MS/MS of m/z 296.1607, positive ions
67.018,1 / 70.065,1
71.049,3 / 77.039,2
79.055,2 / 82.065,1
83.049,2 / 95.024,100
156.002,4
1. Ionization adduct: [M+H]+
2. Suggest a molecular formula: C14H21N3O4
3. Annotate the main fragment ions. 95.024 C4H3N2O+, 71.049 C4H7O+
4. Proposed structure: CC(C)n1nccc1C(=O)NC1(CC(=O)O)CCOCC1
5. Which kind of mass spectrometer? Bruker timsTOF Pro 2
6. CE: 60 eV
7. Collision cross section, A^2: 169.6
